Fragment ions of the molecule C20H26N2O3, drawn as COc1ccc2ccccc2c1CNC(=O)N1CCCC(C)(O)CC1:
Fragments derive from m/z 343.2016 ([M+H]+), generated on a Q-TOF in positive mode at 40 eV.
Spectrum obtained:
70.0659	5	C4H8N+
83.0864	17	C6H11+
88.0400	21
95.0861	17	C7H11+
96.0827	7	C6H10N+
110.0967	9	C7H12N+
112.1125	100	C7H14N+
115.0551	7	C9H7+
138.0918	28	C8H12NO+
141.0702	93	C11H9+
143.0859	8	C11H11+
156.1023	50	C8H14NO2+
171.0808	88	C12H11O+
